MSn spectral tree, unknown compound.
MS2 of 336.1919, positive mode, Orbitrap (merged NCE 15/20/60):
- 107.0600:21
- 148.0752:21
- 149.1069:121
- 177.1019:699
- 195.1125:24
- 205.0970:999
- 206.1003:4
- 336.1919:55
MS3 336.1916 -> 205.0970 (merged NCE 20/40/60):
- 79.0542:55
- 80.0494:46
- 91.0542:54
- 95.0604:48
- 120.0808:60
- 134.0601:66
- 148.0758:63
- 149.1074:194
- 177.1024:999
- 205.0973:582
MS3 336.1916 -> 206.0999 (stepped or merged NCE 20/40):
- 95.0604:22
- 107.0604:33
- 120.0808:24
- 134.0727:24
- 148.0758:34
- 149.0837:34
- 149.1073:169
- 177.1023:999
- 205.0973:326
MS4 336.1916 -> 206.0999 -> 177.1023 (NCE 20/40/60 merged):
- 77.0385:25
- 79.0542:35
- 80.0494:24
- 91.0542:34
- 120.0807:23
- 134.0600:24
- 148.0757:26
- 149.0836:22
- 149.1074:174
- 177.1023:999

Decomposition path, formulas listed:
C17H26N3O4+ -(C6H13NO2)-> C11H13N2O2+
Which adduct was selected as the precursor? [M+H]+. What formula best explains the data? C17H25N3O4. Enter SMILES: CC(C)CC(NC(=O)Cn1nc2c(cc1=O)CCCCC2)C(=O)O.
